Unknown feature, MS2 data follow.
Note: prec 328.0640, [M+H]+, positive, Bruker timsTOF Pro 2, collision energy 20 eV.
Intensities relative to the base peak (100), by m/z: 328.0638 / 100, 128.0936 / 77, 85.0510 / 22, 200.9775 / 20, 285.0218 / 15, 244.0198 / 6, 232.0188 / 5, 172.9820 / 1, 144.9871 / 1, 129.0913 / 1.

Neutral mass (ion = [M+H]+): 328.0640 - 1.0073 = 327.0567 Da.
77 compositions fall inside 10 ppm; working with C12H14ClN5O2S (+3.2 ppm; RDBE 8).
Fragment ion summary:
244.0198 C10H11ClNO2S+, loss of C2H4N4
232.0188 C9H11ClNO2S+, loss of C3H4N4
200.9775 C8H6ClO2S+, loss of C4H9N5
128.0936 C4H10N5+, loss of C8H5ClO2S
85.0510 C2H5N4+, loss of C10H10ClNO2S
Bond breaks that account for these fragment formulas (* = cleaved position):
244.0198 *CN(C)C1CS(=O)(=O)c2ccc(Cl)cc21
232.0188 *N(C)C1CS(=O)(=O)c2ccc(Cl)cc21
200.9775 *C1CS(=O)(=O)c2ccc(Cl)cc21
128.0936 *N(C)Cc1nnn(C)n1
The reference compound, n1nc(CN(C)C2CS(=O)(=O)c3ccc(Cl)cc32)nn1C, has the formula C12H14ClN5O2S.
